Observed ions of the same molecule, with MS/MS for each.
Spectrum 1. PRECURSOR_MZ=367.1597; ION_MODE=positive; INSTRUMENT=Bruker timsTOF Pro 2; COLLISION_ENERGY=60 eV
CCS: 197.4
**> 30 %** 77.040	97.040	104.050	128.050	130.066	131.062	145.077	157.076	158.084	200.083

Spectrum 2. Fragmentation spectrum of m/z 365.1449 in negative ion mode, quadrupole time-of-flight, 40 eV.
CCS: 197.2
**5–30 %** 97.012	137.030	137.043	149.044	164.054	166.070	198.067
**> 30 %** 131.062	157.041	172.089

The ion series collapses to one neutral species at 366.1524 from 367.1597 as [M+H]+; 366.1522 from 365.1449 as [M-H]-.
Suggest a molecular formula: C20H22N4OS. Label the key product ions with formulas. from the [M+H]+ precursor, 200.083 C11H10N3O+; 158.084 C10H10N2+; 157.076 C10H9N2+; 128.050 C9H6N+; 77.040 C6H5+. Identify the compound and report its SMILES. CCC1c2ccsc2CCN1C(=O)Nc1cn(-c2ccccc2)nc1C.
